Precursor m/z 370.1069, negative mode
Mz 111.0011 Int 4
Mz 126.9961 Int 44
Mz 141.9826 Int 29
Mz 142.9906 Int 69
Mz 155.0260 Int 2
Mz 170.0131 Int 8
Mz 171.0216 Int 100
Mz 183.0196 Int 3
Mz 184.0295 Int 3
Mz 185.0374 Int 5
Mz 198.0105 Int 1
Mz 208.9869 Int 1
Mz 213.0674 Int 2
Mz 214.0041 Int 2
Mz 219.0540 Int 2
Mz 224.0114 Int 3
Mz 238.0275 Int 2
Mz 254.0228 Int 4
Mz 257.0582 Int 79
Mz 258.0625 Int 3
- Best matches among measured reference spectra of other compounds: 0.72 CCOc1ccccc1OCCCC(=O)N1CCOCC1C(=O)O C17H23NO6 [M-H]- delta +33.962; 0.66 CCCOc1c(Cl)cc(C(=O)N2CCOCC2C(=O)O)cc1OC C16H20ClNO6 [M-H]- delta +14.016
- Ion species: [M-H]-
- What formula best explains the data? C17H22ClNO6
- Which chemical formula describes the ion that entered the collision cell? C17H21ClNO6-
- Fragmentation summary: 254.0228 C11H9ClNO4-, 185.0374 C9H10ClO2-, 171.0216 C8H8ClO2-, 170.0131 C8H7ClO2-
- Identify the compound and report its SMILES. CCCOc1c(Cl)cc(C(=O)N2CCOCC2C(=O)O)cc1OCC
- MS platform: Bruker timsTOF Pro 2
- CE: 40 eV
- CCS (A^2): 188.3
